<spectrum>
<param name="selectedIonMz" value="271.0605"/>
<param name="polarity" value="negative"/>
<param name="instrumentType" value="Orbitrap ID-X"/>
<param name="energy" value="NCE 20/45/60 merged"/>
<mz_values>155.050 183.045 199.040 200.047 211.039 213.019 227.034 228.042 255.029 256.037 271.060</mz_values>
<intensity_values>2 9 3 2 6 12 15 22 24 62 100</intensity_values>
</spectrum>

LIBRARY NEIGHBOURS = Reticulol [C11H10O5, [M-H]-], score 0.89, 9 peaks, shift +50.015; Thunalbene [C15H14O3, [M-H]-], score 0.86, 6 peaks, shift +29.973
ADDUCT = [M-H]-
FORMULA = C15H12O5
FRAGMENTS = 256.037 C14H8O5-, 255.029 C14H7O5-, 228.042 C13H8O4-
NEUTRAL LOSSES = CH3 (a methyl radical) to 256.037
CLASS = Phenylpropanoids and polyketides / Coumarins and derivatives
SMILES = COc1cc(O)c2c(=O)oc3cc(O)cc(C)c3c2c1
NAME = Alternariol monomethyl ether
